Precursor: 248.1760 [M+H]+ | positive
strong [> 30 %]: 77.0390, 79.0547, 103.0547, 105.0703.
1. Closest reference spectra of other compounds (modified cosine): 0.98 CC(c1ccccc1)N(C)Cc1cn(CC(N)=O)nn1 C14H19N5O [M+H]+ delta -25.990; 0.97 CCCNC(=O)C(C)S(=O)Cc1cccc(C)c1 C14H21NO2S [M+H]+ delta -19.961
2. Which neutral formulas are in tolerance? C14H21N3O (+1.1 ppm), C11H22FN3O2 (-3.6 ppm), C12H26NO2P (-5.6 ppm), C13H26ClNO (-6.3 ppm); 5 CHNOPSFCl formulas within 10 ppm
3. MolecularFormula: C14H21N3O
4. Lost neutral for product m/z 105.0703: C6H13N3O
5. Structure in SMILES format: Cc1ccccc1CNC1CCN(C(N)=O)CC1
6. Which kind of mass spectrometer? Bruker timsTOF Pro 2
7. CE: 60 eV
8. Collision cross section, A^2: 156.7
